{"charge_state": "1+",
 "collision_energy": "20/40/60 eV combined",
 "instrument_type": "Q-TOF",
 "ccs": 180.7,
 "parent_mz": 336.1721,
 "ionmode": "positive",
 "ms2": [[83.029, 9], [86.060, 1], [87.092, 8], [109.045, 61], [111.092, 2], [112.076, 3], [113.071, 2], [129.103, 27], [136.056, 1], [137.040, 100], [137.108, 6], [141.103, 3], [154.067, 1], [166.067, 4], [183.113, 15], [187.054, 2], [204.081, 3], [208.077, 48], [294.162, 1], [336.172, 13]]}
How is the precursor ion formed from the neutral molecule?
[M+H]+
Anyone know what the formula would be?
C17H22FN3O3
Present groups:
amide; benzene ring; piperazine; aryl fluoride
Structural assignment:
CC(=O)N1CCN(C(=O)CCNC(=O)c2cc(F)ccc2C)CC1
